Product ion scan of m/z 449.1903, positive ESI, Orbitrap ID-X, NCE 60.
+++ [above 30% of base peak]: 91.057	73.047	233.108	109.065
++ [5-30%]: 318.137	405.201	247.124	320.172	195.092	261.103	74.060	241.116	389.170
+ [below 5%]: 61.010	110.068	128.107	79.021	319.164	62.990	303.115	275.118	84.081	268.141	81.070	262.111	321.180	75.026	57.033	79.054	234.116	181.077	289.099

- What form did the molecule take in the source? [M+H]+
- Molecular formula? C25H28N2O4Si
- Assigned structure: CCC1(O)C(=O)OCc2c1cc1n(c2=O)Cc2c-1nc1ccccc1c2CC[Si](C)(C)C
- Identify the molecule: Karenitecin
